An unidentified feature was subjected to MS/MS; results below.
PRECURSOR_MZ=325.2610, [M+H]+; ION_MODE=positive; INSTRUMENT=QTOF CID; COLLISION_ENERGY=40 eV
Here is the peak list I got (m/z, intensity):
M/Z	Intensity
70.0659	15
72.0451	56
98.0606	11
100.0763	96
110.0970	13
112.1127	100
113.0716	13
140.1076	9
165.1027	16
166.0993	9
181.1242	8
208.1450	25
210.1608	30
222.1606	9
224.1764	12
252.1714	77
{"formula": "C17H32N4O2", "groups": "lactam, tertiary amine, urea, piperazine", "smiles": "CCN(CC)C(=O)N1CCN(C2CCCN(C(C)C)C2=O)CC1"}
